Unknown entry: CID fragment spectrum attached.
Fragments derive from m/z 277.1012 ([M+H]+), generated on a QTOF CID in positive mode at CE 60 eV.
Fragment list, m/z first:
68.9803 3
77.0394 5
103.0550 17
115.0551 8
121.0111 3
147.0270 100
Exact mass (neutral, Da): 276.0932. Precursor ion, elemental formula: C14H17N2O2S+. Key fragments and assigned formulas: 147.0270 C9H7S+, 77.0394 C6H5+. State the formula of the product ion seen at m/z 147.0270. C9H7S+. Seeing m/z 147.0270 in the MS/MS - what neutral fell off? C5H10N2O2. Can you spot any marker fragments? 77.0394 = phenyl. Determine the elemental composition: C14H16N2O2S. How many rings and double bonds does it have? 8. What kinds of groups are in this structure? amide; tertiary amine; benzene ring; morpholine; thiophene. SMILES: NC(=O)C1COCCN1Cc1csc2ccccc12.
